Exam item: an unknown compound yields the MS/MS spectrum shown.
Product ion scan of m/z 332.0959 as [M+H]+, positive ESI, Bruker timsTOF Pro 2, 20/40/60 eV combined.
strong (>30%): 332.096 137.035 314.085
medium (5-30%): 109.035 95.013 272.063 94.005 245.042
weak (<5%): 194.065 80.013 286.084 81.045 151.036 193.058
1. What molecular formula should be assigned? C15H11F2N5O2
2. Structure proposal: Cn1nc(C(=O)Nc2cc(-c3c(F)cccc3F)[nH]n2)ccc1=O
